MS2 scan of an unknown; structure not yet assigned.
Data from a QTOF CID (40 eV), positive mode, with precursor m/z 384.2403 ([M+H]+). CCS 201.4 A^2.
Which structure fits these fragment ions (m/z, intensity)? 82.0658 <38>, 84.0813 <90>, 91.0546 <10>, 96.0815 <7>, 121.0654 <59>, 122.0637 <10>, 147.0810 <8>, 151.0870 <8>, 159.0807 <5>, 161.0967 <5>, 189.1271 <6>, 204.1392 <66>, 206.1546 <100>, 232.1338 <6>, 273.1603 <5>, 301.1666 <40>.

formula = C21H29N5O2
smiles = C1(Cc2ccccc2OC)CCN(C(=O)c2cn(C3CCNCC3)nn2)CC1
